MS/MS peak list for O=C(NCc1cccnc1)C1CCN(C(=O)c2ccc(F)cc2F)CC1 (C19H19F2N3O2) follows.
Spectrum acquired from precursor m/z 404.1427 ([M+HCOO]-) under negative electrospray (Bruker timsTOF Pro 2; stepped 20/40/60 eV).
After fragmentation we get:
strong (>30%): 358.138 [C19H18F2N3O2-]
medium (5-30%): 93.015 113.021 [C6H3F2-]
weak (<5%): 201.103 [C12H13N2O-]
Collision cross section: 196.9
